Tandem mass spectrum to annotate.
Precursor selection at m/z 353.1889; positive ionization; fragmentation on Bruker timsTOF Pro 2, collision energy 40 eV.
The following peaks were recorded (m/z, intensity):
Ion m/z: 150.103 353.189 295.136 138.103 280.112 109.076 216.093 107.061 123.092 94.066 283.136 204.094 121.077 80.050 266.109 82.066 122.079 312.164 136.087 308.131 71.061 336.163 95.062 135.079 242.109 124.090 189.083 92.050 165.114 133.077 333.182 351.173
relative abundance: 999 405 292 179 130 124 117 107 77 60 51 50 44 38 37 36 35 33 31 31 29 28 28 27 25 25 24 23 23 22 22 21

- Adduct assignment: [M+H]+
- Mass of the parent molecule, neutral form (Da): 352.1812
- Precursor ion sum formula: C19H22FN6+
- If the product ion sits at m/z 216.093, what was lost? C7H11N3
- Molecular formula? C19H21FN6
- Rings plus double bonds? 12
- What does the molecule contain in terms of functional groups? aniline nitrogen; benzene ring; pyrimidine; aryl fluoride
- Compound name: N-{[2-(dimethylamino)-6-methylpyrimidin-4-yl]methyl}-4-(2-fluorophenyl)-5-methylpyrimidin-2-amine
- Please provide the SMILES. Cc1cc(CNc2ncc(C)c(-c3ccccc3F)n2)nc(N(C)C)n1
